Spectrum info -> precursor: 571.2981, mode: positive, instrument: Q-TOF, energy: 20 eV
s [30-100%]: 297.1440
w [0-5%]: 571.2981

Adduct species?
[2M+Na]+
What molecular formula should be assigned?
C13H18N6O
Can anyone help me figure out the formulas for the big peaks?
297.1440 C13H18N6NaO+
